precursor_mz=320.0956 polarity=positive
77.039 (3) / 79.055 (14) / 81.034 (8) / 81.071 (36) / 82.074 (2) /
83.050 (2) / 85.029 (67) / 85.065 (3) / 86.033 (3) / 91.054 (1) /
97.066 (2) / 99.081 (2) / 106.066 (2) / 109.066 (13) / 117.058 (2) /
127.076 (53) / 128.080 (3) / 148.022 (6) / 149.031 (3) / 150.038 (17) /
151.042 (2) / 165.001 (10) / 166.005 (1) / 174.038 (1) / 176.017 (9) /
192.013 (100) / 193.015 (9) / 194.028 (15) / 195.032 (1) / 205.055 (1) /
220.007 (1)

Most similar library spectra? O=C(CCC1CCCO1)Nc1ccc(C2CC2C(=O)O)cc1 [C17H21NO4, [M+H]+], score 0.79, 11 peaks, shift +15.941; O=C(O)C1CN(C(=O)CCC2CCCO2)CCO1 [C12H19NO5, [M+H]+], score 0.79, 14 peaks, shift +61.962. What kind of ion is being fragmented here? [M+H]+. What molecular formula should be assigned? C16H17NO4S. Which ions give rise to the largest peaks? 192.013 C9H6NO2S+, 150.038 C8H8NS+, 127.076 C7H11O2+, 85.029 C4H5O2+, 81.071 C6H9+. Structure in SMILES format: c1(NC(=O)CCC2CCCO2)ccc2sc(C(=O)O)cc2c1. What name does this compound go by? 5-[3-(oxolan-2-yl)propanamido]-1-benzothiophene-2-carboxylic acid. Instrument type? Bruker timsTOF Pro 2. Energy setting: 40 eV. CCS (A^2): 179.9.
